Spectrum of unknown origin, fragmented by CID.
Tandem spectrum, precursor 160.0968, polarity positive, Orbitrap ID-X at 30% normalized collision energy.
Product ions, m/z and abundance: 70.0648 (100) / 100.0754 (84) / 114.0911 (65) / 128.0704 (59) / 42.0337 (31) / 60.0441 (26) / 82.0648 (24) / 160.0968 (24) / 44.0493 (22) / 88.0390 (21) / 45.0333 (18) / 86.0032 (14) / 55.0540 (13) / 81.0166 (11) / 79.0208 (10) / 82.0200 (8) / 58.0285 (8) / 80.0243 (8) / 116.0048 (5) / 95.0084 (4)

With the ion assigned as [M+H]+, the free molecule has mass 160.0968 - 1.0073 = 159.0895.
Searching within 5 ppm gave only C7H13NO3 (-0.1 ppm, RDBE 2), so the assignment is unambiguous.
Key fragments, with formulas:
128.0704 C6H10NO2+, loss of methanol (CH4O)
114.0911 C6H12NO+, loss of formic acid (or H2O + CO) (CH2O2)
100.0754 C5H10NO+, loss of acetic acid (C2H4O2)
82.0648 C5H8N+, loss of C2H6O3
70.0648 C4H8N+, loss of C3H6O3
60.0441 C2H6NO+, loss of C5H8O2
42.0337 C2H4N+, loss of C5H10O3
Structural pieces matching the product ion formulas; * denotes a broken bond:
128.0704 *C1(C)CN(CC(=O)O)C1
114.0911 *CN1CC(C)(OC)C1
100.0754 *N1CC(C)(OC)C1
82.0648 *CN1CC(*)(C)C1
The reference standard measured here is 2-(3-Methoxy-3-methylazetidin-1-yl)acetic acid, C7H13NO3, COC1(C)CN(CC(=O)O)C1.
